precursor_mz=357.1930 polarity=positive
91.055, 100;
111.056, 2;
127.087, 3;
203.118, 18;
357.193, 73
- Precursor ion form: [M+H]+
- Best-fit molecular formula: C19H24N4O3
- Peaks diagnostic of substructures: 91.055 = benzyl/tropylium
- Top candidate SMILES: Cc1cc(CN(C)C(=O)C(=O)NC2CCN(Cc3ccccc3)C2)no1
- MS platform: Bruker timsTOF Pro 2
- Which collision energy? 20/40/60 eV combined
- Collision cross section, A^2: 182.8
